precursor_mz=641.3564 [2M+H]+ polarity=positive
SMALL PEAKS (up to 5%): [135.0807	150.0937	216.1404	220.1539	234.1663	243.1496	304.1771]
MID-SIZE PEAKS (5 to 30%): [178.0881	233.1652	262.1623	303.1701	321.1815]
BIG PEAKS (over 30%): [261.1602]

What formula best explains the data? C17H24N2O4. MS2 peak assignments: 303.1701 C17H23N2O3+, 261.1602 C15H21N2O2+, 233.1652 C14H21N2O+. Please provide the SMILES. O=C(c1noc2c1CC(C)(C)CC2)N1CCCCC1CC(=O)O. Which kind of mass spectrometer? Bruker timsTOF Pro 2. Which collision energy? 60 eV. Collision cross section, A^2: 242.6.
